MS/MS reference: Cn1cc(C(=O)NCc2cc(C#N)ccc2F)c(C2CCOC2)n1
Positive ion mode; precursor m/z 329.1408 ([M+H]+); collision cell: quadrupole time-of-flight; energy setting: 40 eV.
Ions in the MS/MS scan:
92.050 [382]
94.066 [63]
95.061 [256]
106.066 [114]
109.076 [50] <C6H9N2+>
118.053 [95]
121.077 [74]
123.056 [301]
123.093 [409]
133.077 [1000]
134.041 [600] <C8H5FN+>
135.093 [150]
149.072 [278]
151.088 [734]
161.072 [97]
162.067 [66] <C8H8N3O+>
179.083 [86] <C9H11N2O2+>
Ion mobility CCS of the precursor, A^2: 179.9
